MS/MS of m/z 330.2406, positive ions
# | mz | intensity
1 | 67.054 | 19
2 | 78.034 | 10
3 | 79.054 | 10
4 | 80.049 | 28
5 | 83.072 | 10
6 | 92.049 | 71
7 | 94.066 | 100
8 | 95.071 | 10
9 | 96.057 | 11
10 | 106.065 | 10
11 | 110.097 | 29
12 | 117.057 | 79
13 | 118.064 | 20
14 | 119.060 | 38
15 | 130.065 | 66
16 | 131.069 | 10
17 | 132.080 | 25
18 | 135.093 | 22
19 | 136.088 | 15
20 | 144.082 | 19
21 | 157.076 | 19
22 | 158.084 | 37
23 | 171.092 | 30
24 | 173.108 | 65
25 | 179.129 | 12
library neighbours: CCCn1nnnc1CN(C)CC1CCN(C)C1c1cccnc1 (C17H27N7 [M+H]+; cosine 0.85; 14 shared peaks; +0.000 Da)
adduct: [M+H]+
formula: C17H27N7
fragments: 173.108 C11H13N2+; 171.092 C11H11N2+; 158.084 C10H10N2+; 130.065 C9H8N+; 119.060 C7H7N2+; 117.057 C8H7N+; 94.066 C6H8N+; 92.049 C6H6N+
smiles: CC(C)n1nnnc1CN(C)CC1CCN(C)C1c1cccnc1
instrument: Bruker timsTOF Pro 2
collision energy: 60 eV
ccs: 180.6
